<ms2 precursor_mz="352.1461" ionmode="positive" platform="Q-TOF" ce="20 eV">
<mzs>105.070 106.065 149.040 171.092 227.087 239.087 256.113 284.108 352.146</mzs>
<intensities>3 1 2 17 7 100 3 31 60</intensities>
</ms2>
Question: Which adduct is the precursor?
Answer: [M+H]+
Question: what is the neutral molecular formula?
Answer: C20H18FN3O2
Question: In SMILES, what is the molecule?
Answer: O=C(NCc1cccc(Cn2cccn2)c1)C1Cc2cc(F)ccc2O1
